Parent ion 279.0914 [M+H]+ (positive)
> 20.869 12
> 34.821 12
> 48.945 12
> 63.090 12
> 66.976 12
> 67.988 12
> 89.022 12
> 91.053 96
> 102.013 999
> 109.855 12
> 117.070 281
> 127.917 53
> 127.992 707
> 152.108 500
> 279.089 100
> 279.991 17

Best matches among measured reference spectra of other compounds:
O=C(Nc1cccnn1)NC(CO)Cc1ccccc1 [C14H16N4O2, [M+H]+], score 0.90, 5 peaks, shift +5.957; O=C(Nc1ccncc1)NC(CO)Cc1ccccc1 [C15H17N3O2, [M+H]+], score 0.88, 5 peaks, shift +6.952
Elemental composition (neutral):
C12H14N4O2S
Which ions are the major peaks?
152.108 C9H14NO+; 127.992 C3H2N3OS+; 117.070 C9H9+; 102.013 C2H4N3S+; 91.053 C7H7+
Candidate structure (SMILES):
O=C(Nc1cnns1)NC(CO)Cc1ccccc1
MS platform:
Bruker timsTOF Pro 2
Collision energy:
20 eV
CCS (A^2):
229.4
